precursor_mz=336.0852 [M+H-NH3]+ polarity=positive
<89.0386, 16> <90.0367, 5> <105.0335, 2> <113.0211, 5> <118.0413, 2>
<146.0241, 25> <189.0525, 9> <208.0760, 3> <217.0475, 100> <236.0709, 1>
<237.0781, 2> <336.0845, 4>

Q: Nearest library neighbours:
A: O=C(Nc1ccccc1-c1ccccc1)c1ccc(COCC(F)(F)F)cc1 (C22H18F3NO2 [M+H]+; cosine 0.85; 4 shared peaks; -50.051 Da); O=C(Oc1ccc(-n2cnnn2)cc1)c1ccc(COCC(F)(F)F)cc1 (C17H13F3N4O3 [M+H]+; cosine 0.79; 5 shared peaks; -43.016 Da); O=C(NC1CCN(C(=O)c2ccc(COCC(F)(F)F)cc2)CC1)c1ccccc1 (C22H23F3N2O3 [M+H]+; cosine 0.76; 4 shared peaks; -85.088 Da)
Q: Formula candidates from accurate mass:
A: C15H20F3O4P (-1.9 ppm), C17H15F3N2O3 (+2.8 ppm), C23H16N2S (+3.0 ppm), C10H23F2N2O5PS (+3.2 ppm), C12H24ClF3N2S2 (+6.6 ppm); 107 CHNOPSFCl formulas within 10 ppm
Q: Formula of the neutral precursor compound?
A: C17H15F3N2O3
Q: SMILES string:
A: NC(=O)c1ccccc1NC(=O)c1ccc(COCC(F)(F)F)cc1
Q: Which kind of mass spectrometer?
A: Bruker timsTOF Pro 2
Q: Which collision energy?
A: 40 eV
Q: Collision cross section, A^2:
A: 176.6
